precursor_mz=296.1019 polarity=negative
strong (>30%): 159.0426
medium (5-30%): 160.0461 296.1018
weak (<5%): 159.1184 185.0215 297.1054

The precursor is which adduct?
[M-H]-
Best-fit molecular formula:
C14H14F3N3O
Main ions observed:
159.0426 C8H6F3-
Structure, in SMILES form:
c1(CC(=O)Nc2cc(C)nn2C)cccc(C(F)(F)F)c1
Instrument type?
Bruker timsTOF Pro 2
Energy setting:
20 eV
Collision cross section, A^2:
169.3
